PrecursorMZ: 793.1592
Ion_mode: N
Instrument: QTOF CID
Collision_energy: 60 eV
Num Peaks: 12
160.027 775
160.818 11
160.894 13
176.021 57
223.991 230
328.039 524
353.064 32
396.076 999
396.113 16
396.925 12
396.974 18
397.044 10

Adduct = [2M-H]-
Neutral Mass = 397.0845
Formula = C18H15N5O4S
Smiles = O=c1[nH]c(=O)c2cc(S(=O)(=O)Nc3ccc(Cn4ccnc4)cc3)ccc2[nH]1
